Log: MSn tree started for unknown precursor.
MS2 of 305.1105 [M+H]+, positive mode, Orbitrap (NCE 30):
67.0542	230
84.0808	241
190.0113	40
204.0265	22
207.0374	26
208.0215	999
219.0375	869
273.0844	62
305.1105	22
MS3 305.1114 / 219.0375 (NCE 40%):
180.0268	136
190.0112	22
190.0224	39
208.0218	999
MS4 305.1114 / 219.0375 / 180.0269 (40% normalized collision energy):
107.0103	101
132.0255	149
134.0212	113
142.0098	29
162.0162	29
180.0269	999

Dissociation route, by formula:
C13H16F3N2O3+, minus C5H10O gives C8H6F3N2O2+, minus C2HN gives C6H5F3NO2+
1. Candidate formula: C13H15F3N2O3
2. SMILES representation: COC1CCN(C(=O)c2cc(C(F)(F)F)c[nH]c2=O)CC1
